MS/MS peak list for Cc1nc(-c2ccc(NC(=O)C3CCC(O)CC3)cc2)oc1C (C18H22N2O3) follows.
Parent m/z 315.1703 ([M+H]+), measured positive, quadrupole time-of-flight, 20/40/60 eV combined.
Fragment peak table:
MODERATE, 5-30%	81.070 [C6H9+], 92.050 [C6H6N+], 119.061, 120.045 [C7H6NO+], 187.087 [C11H11N2O+], 190.087 [C11H12NO2+]
MAJOR, above 30% of base peak	189.103 [C11H13N2O+], 315.171 [C18H23N2O3+]
